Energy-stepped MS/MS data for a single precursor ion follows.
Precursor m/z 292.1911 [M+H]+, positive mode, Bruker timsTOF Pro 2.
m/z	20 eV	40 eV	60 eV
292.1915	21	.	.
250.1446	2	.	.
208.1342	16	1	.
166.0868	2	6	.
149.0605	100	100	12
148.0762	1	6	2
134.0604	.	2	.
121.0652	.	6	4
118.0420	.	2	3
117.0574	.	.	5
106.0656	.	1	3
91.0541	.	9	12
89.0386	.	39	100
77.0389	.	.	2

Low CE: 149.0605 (C9H9O2+) most intense. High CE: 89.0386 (C7H5+) most intense.
Formula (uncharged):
C17H25NO3
Compound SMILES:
COCc1ccc(C(=O)N(C(C)C)C2CCOCC2)cc1
